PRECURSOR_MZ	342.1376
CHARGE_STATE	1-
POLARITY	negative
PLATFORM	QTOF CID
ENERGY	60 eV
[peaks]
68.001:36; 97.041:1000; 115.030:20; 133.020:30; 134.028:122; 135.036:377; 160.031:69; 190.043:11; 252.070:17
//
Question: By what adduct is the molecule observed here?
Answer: [M-H]-
Question: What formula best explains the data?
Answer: C17H18FN5O2
Question: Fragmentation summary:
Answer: 160.031 C8H3FN3-, 135.036 C7H4FN2-, 134.028 C7H3FN2-, 97.041 C4H5N2O-, 68.001 C2N2O-
Question: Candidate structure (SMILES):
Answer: c1(C(=O)N2CCCCC2c2noc(CC)n2)cc(F)cc2[nH]cnc12
